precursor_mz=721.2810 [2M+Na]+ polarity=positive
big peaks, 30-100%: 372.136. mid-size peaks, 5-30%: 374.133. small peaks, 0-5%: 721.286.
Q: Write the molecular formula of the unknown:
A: C17H23N3O3S
Q: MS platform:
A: Bruker timsTOF Pro 2
Q: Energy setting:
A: 20 eV
Q: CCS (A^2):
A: 257.7
